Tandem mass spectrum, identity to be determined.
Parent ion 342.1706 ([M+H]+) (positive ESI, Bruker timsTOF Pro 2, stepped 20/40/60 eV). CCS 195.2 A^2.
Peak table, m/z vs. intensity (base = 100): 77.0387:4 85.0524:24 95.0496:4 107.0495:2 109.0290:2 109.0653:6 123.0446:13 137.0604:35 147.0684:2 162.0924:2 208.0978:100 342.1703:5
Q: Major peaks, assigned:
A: 208.0978 C11H14NO3+, 137.0604 C8H9O2+, 85.0524 C4H7NO+
Q: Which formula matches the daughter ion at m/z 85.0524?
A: C4H7NO+
Q: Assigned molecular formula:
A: C20H23NO4
Q: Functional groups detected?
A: amide, methoxy, benzene ring
Q: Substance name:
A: N-[2-(2,3-dihydro-1H-inden-5-yloxy)ethyl]-2-(4-methoxyphenoxy)acetamide
Q: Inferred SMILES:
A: C(CNC(=O)COc1ccc(OC)cc1)Oc1ccc2c(c1)CCC2
